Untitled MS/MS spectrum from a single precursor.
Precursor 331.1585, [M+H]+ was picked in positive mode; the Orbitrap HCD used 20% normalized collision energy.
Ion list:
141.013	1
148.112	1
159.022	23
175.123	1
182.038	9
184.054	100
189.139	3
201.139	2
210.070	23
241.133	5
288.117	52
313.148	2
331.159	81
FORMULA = C17H22N4OS
SMILES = CNc1nc(C(=O)N2CCN(c3cccc(C)c3C)CC2)cs1
